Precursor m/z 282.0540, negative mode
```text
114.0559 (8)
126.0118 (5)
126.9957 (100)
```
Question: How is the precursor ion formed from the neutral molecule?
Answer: [M-H]-
Question: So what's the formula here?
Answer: C13H14ClNO4
Question: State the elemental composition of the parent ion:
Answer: C13H13ClNO4-
Question: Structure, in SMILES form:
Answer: O=C(O)C1CCN(C(=O)COc2ccccc2Cl)C1
Question: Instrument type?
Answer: Bruker timsTOF Pro 2
Question: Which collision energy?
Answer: 40 eV
Question: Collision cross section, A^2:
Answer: 165.2
